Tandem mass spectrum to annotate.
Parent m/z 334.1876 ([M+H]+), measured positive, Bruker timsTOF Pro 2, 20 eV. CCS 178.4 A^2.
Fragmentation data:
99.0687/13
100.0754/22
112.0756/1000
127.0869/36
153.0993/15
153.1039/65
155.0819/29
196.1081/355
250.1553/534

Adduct [M+H]+ -> M = 334.1876 - 1.0073 = 333.1803 Da
Mass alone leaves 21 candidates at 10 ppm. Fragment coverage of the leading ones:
C16H23N5O3 +0.7 ppm, 100%
C14H25F2N5S +1.4 ppm, 98%
C11H24ClN9O +3.3 ppm, 100%
C10H24N9O2P +3.8 ppm, 100%
C14H22F3N5O +8.0 ppm, 100%
Result: C16H23N5O3 (+0.7 ppm, RDBE 8). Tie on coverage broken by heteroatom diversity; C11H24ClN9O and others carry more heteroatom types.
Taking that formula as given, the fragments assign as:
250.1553 C13H20N3O2+, loss of C3H4N2O
196.1081 C9H14N3O2+, loss of C7H10N2O
153.1039 C8H13N2O+, loss of C8H11N3O2
127.0869 C6H11N2O+, loss of C10H13N3O2
112.0756 C6H10NO+, loss of C10H14N4O2
Which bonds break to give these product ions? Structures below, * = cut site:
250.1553 *C1C(C)OCCN1Cc1nc(C2CCCC2)no1
196.1081 *CN1CCOC(C)C1c1nc(C)no1
153.1039 *Cc1nc(C2CCCC2)no1
127.0869 *C(C)C(*)c1nc(C)no1
Answer: C16H23N5O3, Cc1noc(C2C(C)OCCN2Cc2nc(C3CCCC3)no2)n1
